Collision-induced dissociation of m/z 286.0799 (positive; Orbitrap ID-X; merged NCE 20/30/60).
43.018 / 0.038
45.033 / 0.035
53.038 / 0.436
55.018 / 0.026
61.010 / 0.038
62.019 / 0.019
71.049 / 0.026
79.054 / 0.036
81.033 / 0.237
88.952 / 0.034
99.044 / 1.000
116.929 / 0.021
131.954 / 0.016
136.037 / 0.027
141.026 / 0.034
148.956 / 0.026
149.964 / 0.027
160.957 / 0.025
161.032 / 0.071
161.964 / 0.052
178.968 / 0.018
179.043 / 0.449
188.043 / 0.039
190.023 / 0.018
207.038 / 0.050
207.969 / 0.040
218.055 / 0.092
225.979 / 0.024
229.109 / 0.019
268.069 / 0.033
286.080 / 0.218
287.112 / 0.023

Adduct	[M+H-H2O]+
Formula	C12H12F3N3O3
Smiles	O=C(O)C1(CNC(=O)c2nc(C)cc(C(F)(F)F)n2)CC1
